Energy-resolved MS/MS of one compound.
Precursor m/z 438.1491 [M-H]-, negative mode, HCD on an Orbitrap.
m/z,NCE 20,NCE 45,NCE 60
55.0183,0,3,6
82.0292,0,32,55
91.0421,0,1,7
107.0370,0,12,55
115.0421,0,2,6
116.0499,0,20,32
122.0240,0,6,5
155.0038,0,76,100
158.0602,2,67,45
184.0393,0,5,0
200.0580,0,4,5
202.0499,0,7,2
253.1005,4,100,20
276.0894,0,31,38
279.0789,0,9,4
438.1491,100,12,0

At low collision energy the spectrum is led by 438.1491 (C23H24N3O4S-); at high energy, 155.0038 (C6H5NO2S-) takes over.
formula: C23H25N3O4S
smiles: C1(C)CCN(S(=O)(=O)c2ccc(NC(=O)c3c(-c4ccccc4)noc3C)cc2)CC1
